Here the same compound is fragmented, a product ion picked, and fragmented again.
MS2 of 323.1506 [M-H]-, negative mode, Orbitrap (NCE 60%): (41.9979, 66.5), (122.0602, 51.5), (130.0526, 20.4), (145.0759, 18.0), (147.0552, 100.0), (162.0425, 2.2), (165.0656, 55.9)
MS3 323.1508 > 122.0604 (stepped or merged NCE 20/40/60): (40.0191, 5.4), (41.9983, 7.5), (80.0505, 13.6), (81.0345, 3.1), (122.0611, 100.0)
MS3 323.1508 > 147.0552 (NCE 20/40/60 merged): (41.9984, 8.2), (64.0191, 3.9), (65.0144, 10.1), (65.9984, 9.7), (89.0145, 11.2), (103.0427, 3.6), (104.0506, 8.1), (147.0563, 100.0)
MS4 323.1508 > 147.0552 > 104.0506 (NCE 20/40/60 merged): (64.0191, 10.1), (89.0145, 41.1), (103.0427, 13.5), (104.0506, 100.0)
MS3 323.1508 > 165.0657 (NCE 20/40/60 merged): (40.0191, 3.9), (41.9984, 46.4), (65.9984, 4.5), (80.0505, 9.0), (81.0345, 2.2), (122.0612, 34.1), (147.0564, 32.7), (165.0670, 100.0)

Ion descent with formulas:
C18H19N4O2- -(C11H11N3O)-> C7H8NO-
C18H19N4O2- -(C10H12N2O)-> C8H7N2O- -(CHNO)-> C7H6N-
C18H19N4O2- -(C10H10N2)-> C8H9N2O2-
Chemical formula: C18H20N4O2
Structure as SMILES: N(CCc1nc2ccccc2n1C)C(=O)c1c(C)cc(C)[nH]c1=O
